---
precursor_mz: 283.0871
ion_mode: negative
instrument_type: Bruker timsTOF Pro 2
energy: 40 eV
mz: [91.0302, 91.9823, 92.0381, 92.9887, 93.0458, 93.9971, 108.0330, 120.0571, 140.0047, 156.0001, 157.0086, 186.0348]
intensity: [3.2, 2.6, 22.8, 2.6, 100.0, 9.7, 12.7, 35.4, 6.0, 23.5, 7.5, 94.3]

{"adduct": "[M-H]-", "formula": "C11H16N4O3S", "groups": "sulfonamide; urea; pyridine", "smiles": "CNS(=O)(=O)c1ccc(NC(=O)NC2CCC2)nc1", "name": "3-cyclobutyl-1-[5-(methylsulfamoyl)pyridin-2-yl]urea"}
